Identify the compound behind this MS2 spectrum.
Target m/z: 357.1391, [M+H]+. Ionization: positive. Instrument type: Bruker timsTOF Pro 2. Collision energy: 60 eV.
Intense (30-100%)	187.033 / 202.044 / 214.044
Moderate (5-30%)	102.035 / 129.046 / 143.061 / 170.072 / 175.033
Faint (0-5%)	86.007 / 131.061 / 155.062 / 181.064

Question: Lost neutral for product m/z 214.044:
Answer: C7H13NO2
Question: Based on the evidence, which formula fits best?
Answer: C18H20N4O2S
Question: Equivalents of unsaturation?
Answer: 11
Question: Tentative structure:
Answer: O=C(Cn1c(-c2cscn2)nc2ccccc21)NCC1CCOCC1
